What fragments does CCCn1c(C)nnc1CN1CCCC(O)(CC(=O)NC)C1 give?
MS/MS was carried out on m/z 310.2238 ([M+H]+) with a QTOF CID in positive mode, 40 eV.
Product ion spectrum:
81.0703;38[C6H9+]  82.0655;120[C5H8N+]  84.0559;31[C3H6N3+]  94.0654;44[C6H8N+]  96.0815;347[C6H10N+]  108.0821;105[C7H10N+]  110.0968;62[C7H12N+]  112.0765;550[C6H10NO+]  124.0765;343[C7H10NO+]  126.0921;99[C7H12NO+]  126.1038;69[C6H12N3+]  136.0767;588[C8H10NO+]  138.0921;126[C8H12NO+]  139.0879;40[C7H11N2O+]  142.0872;228[C7H12NO2+]  150.0923;43[C9H12NO+]  154.0875;63[C8H12NO2+]  155.1187;252[C8H15N2O+]  167.1187;699[C9H15N2O+]  185.1294;999[C9H17N2O2+]
